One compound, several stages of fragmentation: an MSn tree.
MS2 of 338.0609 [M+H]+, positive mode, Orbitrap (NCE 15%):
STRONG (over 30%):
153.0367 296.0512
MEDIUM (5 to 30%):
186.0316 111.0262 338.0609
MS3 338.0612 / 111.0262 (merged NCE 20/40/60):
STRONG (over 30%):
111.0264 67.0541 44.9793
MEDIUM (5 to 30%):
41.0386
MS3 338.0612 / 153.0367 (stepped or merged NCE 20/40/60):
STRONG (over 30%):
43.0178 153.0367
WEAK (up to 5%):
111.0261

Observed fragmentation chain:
C16H17ClNO3S+, minus C10H10ClNO3 gives C6H7S+
C16H17ClNO3S+, minus C8H8ClNO2 gives C8H9OS+
formula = C16H16ClNO3S
smiles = CC(=O)c1ccc(CCNC(=O)COc2ccc(Cl)cc2)s1
